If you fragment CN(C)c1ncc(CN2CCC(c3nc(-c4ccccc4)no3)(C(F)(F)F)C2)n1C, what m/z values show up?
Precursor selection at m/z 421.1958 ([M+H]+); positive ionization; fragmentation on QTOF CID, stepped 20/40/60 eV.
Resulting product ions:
95.0609	5
96.0562	3
110.0817	11
111.0798	10
124.0873	7
126.1029	36
131.0607	19
138.1031	82
150.0528	4
167.1295	3
296.1007	6
421.1972	100
